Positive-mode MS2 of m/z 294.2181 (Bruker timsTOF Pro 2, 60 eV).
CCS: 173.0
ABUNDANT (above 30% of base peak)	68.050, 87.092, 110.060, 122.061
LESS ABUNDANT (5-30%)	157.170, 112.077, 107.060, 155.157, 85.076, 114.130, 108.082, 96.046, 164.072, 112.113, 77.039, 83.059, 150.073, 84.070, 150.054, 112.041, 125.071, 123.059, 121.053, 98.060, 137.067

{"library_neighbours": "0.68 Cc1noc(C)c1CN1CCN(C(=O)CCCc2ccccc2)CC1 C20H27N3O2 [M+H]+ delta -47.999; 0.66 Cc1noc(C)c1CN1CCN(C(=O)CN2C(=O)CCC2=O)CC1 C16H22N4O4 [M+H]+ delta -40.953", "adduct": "[M+H]+", "formula": "C16H27N3O2", "fragments": "157.170 C9H21N2+, 155.157 C9H19N2+, 122.061 C7H8NO+, 112.077 C6H10NO+, 110.060 C6H8NO+, 107.060 C6H7N2+, 87.092 C4H11N2+, 68.050 C4H6N+", "smiles": "CCC(C)CN1CCN(C(=O)Cc2c(C)noc2C)CC1"}
